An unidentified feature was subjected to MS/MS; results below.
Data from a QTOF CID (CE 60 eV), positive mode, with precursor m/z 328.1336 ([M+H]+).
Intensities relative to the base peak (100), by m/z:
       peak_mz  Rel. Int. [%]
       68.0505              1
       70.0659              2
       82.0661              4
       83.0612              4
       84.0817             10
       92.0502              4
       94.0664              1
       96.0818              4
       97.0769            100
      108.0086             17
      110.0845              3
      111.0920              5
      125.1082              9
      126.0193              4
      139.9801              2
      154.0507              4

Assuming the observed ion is [M+H]+, M is 328.1336 - 1.0073 = 327.1263 Da.
Q: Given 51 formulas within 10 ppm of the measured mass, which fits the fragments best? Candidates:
C14H19ClFN5O +0.3 ppm, 99%
C13H19FN5O2P +0.9 ppm, 100%
C12H15F2N7O2 +2.4 ppm, 99%
C14H21N3O4S +3.2 ppm, 100%
Explained-intensity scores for C14H21N3O4S and C13H19FN5O2P are indistinguishable; the molecular formula is C14H21N3O4S (+3.2 ppm, RDBE 6).
Working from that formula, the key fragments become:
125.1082 C7H13N2+, loss of C7H9NO4S
111.0920 C6H11N2+, loss of C8H11NO4S
108.0086 C5H2NO2+, loss of C9H20N2O2S
97.0769 C5H9N2+, loss of C9H13NO4S
92.0502 C6H6N+, loss of C8H16N2O4S
84.0817 C5H10N+, loss of C9H12N2O4S
82.0661 C5H8N+, loss of C9H14N2O4S
Substructures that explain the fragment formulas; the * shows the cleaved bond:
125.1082 *N1CCN(C2CC2)CC1
108.0086 *c1cc(C(=O)O)n(*)c1
92.0502 *c1cc(*)n(CC)c1
With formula C14H21N3O4S, the structure that explains the spectrum is C1CC1N1CCN(S(=O)(=O)c2cc(C(=O)O)n(CC)c2)CC1.
